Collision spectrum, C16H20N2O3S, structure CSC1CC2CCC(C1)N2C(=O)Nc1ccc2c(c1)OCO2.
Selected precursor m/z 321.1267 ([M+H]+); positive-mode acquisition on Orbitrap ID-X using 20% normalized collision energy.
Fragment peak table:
184.0775:999 321.1260:343[C16H21N2O3S+] 163.0387:170 93.0696:72[C7H9+] 110.0962:70[C7H12N+] 158.0999:56[C8H16NS+] 141.0731:37[C8H13S+] 136.0757:28[C8H10NO+]
